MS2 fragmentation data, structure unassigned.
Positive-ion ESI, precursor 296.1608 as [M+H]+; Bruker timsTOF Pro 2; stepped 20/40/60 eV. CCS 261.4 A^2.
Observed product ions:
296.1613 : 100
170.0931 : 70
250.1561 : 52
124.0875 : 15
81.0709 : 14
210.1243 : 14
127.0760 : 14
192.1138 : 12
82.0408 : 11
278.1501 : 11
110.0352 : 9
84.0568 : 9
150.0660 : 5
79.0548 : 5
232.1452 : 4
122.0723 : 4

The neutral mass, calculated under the [M+H]+ assumption, is 296.1608 - 1.0073 = 295.1535 Da.
The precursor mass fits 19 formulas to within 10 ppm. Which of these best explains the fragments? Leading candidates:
C14H21N3O4 +1.1 ppm, 100%
C12H26NO5P -4.5 ppm, 96%
C8H22N7O3P +4.6 ppm, 95%
C12H18FN7O -7.3 ppm, 100%
C14H21F4NO -8.1 ppm, 95%
Rather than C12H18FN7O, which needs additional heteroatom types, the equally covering C14H21N3O4 is selected (+1.1 ppm, RDBE 6).
Diagnostic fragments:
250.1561 C13H20N3O2+, loss of formic acid (or H2O + CO) (CH2O2)
210.1243 C10H16N3O2+, loss of C4H6O2
170.0931 C7H12N3O2+, loss of C7H10O2
124.0875 C6H10N3+, loss of C8H12O4
81.0709 C6H9+, loss of C8H13N3O4
For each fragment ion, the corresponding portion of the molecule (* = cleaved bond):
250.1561 *C(C)(C)n1cc(NC(=O)C2CCOC(C)C2)cn1
210.1243 *n1cc(NC(=O)C2CCOC(C)C2)cn1
170.0931 *Nc1cnn(C(C)(C)C(=O)O)c1
124.0875 *Nc1cnn(C(*)(C)C)c1
Answer: C14H21N3O4, CC1CC(C(=O)Nc2cnn(C(C)(C)C(=O)O)c2)CCO1
A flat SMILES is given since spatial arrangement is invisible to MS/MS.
